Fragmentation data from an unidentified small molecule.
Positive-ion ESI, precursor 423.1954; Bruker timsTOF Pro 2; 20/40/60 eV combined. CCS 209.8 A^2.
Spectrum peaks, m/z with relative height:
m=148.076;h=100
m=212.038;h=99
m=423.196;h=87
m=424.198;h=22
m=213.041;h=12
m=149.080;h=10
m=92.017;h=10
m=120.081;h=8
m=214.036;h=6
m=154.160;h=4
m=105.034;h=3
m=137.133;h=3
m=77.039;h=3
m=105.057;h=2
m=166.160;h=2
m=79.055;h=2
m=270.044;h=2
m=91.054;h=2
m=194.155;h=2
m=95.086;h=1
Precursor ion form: [M+H]+. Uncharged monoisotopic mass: 422.1875. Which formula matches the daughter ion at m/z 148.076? C9H10NO+. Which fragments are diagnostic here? 105.034 = benzoyl, 77.039 = phenyl. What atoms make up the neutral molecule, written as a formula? C21H30N2O5S. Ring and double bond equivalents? 8. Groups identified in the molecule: ester, amide, sulfonamide, benzene ring, pyrrolidine. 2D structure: CN(C)S(=O)(=O)c1ccc(C(=O)OCC(=O)N2CC3(C)CC2CC(C)(C)C3)cc1. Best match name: 2-oxo-2-{1,3,3-trimethyl-6-azabicyclo[3.2.1]octan-6-yl}ethyl 4-(dimethylsulfamoyl)benzoate.
